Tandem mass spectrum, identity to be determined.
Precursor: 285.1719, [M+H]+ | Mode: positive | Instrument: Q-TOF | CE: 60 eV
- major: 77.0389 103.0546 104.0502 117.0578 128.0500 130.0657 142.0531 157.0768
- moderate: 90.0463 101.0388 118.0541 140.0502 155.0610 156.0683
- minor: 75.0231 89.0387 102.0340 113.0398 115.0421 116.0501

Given [M+H]+, one obtains M = 285.1719 - 1.0073 = 284.1646 Da.
Mass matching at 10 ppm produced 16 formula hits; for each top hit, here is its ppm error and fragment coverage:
C13H21FN4O2 -0.8 ppm, 48%
C14H25N2O2P -2.6 ppm, 45%
C16H20N4O +3.2 ppm, 94%
C9H17FN10 +8.6 ppm, 85%
C13H24N4OS -8.7 ppm, 45%
With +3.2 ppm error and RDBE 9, C16H20N4O fits the fragments better than the alternatives.
Working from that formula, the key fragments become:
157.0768 C10H9N2+, loss of C6H12N2O
142.0531 C9H6N2+, loss of C7H15N2O
128.0500 C9H6N+, loss of C7H15N3O
104.0502 C7H6N+, loss of C9H15N3O
77.0389 C6H5+, loss of C10H16N4O; phenyl
Which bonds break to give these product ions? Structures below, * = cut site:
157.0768 *Cc1cnn(-c2ccccc2)c1
142.0531 *c1cnn(-c2ccccc2)c1
77.0389 *c1ccccc1
What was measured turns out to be NC(=O)C1CCCCN1Cc1cnn(-c2ccccc2)c1, i.e. C16H20N4O.
